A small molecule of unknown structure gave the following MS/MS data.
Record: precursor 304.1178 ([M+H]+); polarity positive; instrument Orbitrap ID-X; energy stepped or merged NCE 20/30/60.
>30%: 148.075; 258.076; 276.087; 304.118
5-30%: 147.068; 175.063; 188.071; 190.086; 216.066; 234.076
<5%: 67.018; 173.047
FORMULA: C16H17NO5
SMILES: CCOC(=O)c1c(O)cc(=O)n(-c2ccc(OC)cc2)c1C
